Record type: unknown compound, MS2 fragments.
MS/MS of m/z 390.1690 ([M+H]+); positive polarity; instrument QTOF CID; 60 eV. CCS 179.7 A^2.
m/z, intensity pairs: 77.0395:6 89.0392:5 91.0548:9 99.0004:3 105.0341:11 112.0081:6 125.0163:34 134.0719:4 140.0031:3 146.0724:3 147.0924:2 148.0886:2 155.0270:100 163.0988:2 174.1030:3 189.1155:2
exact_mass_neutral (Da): 389.1619. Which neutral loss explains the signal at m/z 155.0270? C11H17N5O. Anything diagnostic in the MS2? 125.0163 = chlorobenzyl; 91.0548 = benzyl/tropylium; 77.0395 = phenyl. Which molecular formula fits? C19H24ClN5O2. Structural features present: amide; methoxy; secondary amine; aniline nitrogen; benzene ring; pyrrolidine; pyrimidine. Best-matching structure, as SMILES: COc1cc(CNC2CCN(c3nc(C(N)=O)nc(C)c3C)C2)ccc1Cl.
